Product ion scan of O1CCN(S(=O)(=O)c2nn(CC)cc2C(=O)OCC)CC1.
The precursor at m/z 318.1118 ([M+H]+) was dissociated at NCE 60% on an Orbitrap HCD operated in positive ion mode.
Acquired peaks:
56.049 18 C3H6N+
57.057 6 C3H7N+
70.028 5 C3H4NO+
72.044 3 C3H6NO+
84.044 4 C4H6NO+
85.052 100 C4H7NO+
100.039 3
126.996 15 C4H3N2OS+
127.032 2
155.027 10
